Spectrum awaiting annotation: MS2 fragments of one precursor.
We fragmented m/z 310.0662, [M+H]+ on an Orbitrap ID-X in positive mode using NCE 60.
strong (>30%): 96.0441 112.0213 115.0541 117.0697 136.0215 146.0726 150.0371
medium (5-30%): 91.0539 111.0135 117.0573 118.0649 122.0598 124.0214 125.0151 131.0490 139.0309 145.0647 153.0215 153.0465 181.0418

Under [M+H]+, neutral M equals 310.0662 - 1.0073 = 309.0589 Da.
The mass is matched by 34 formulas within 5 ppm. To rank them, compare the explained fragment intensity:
C14H16NO3PS +0.2 ppm, 100%
C15H16ClNO2S -0.3 ppm, 100%
C10H13F2N3O4S -1.8 ppm, 100%
C11H17FNO4PS -3.5 ppm, 100%
C8H13ClFN7OS +4.7 ppm, 100%
Fragment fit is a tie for C15H16ClNO2S and C14H16NO3PS. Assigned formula C15H16ClNO2S (-0.3 ppm, RDBE 8).
Candidate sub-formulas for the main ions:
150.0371 C8H8NS+, loss of C7H9ClO2
136.0215 C7H6NS+, loss of C8H11ClO2
117.0697 C9H9+, loss of C6H8ClNO2S
115.0541 C9H7+, loss of C6H10ClNO2S
112.0213 C5H6NS+, loss of C10H11ClO2
Fragment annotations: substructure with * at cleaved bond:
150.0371 *CC(*)CSc1ccccn1
136.0215 *C(*)CSc1ccccn1
112.0213 *Sc1ccccn1
Output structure Cc1cc(OCC(O)CSc2ccccn2)ccc1Cl, formula C15H16ClNO2S.
